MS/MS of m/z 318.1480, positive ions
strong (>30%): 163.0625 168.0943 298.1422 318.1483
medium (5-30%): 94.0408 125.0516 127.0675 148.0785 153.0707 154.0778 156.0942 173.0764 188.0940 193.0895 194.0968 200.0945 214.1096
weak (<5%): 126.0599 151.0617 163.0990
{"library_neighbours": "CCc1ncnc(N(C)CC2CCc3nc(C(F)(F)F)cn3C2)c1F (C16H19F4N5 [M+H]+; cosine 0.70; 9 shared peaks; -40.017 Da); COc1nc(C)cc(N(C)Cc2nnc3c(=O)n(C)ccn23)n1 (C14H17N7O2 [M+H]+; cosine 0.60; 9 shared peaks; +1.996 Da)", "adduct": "[M+H]+", "neutral_mass": "317.1400", "candidate_formulas": "C14H16FN7O (+2.2 ppm), C21H19NO2 (-2.7 ppm), C14H24FN3S2 (+3.6 ppm); 44 CHNOPSFCl formulas within 10 ppm", "formula": "C14H16FN7O", "fragments": "298.1422 C14H16N7O+; 168.0943 C8H11FN3+; 163.0625 C7H7N4O+", "smiles": "CCc1ncnc(N(C)Cc2nnc3c(=O)n(C)ccn23)c1F", "name": "3-{[(6-ethyl-5-fluoropyrimidin-4-yl)(methyl)amino]methyl}-7-methyl-7H,8H-[1,2,4]triazolo[4,3-a]pyrazin-8-one", "instrument": "Bruker timsTOF Pro 2", "collision_energy": "20/40/60 eV combined", "ccs": "174.4"}
